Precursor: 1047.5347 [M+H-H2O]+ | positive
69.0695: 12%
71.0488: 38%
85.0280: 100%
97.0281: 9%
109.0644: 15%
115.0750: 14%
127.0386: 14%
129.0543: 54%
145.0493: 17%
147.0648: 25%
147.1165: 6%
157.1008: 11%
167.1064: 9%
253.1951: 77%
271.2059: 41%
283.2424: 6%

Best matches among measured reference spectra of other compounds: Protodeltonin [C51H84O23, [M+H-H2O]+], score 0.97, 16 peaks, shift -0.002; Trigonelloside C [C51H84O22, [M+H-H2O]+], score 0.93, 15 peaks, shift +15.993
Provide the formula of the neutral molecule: C51H84O23
Major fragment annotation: 147.0648 C6H11O4+; 145.0493 C6H9O4+; 129.0543 C6H9O3+; 85.0280 C4H5O2+; 71.0488 C4H7O+
Which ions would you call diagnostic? 69.0695 = prenyl cation
Biosynthetic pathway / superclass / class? Terpenoids / Steroids / Furostane steroids
Molecular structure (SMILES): CC(CCC1(O)OC2CC3C4CC=C5CC(OC6OC(CO)C(O)C(OC7OC(CO)C(O)C(O)C7O)C6OC6OC(C)C(O)C(O)C6O)CCC5(C)C4CCC3(C)C2C1C)COC1OC(CO)C(O)C(O)C1O
Identify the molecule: Protogracillin
What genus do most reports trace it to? Dioscorea
Instrument: Orbitrap ID-X
CE: NCE 30%
